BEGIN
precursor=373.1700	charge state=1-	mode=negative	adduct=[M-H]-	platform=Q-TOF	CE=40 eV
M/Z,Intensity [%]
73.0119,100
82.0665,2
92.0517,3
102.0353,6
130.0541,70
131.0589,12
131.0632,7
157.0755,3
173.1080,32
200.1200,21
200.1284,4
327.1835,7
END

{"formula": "C19H26N4O2S", "smiles": "CC1CN(C(=O)Nc2cnn(-c3ccccc3)c2C(C)C)CCS(=O)C1"}
